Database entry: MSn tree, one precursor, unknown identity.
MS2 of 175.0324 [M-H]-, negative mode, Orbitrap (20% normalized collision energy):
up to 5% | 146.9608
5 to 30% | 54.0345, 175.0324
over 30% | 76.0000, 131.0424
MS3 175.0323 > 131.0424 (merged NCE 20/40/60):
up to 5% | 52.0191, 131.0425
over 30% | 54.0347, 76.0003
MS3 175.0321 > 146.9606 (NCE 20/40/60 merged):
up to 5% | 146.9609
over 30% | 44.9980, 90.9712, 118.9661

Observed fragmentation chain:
C6H5F2N2O2- -(CO2)-> C5H5F2N2-
FORMULA: C6H6F2N2O2
SMILES: Cn1nc(C(F)F)cc1C(=O)O
NAME: 3-(DIFLUOROMETHYL)-1-METHYL-1H-PYRAZOLE-5-CARBOXYLIC ACID
